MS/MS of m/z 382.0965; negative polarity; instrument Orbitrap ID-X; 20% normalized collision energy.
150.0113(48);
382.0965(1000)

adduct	[M-H]-
candidate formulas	C20H18ClN3O3 (+0.3 ppm), C10H15F6N5O4 (+2.5 ppm), C14H22FNO8S (-3.2 ppm), C9H21Cl2F2N7O3 (-3.5 ppm), C15H27Cl2N3S2 (+3.7 ppm); 66 CHNOPSFCl formulas within 5 ppm
formula	C20H18ClN3O3
fragments	150.0113 C8H5ClN-
smiles	CC(NC(=O)c1cc2cc(Cl)ccc2[nH]1)c1cccc(N2CCOC2=O)c1
